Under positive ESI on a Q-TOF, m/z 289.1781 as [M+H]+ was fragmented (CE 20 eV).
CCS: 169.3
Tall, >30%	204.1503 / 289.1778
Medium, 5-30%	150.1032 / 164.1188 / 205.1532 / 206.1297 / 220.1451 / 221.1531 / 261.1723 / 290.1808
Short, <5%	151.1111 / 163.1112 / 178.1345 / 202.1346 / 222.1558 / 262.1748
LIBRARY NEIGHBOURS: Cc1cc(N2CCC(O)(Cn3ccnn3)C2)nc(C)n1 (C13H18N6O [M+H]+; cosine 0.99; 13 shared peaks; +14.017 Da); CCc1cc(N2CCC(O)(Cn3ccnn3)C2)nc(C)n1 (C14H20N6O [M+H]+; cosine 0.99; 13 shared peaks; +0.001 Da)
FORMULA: C14H20N6O
SMILES: C1N(c2cc(C)nc(CC)n2)CCC1(O)Cn1ccnn1
